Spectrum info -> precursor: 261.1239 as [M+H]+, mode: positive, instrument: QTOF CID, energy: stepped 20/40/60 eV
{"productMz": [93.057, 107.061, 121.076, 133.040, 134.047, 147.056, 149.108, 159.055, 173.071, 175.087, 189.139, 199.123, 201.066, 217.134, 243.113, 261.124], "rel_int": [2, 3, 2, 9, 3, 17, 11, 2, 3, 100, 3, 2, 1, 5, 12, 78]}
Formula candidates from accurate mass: C14H16N2O3 (+2.0 ppm), C12H21O4P (-4.3 ppm), C11H20ClF3O (+4.4 ppm), C8H18F2N2O5 (-6.7 ppm), C14H19ClF2 (+8.8 ppm); 18 CHNOPSFCl formulas within 10 ppm. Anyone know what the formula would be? C14H16N2O3. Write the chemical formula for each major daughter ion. 243.113 C14H15N2O2+; 175.087 C10H11N2O+; 147.056 C8H7N2O+. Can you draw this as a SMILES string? O=C(O)C1(C(=O)Nc2cnc3c(c2)CCCC3)CC1.
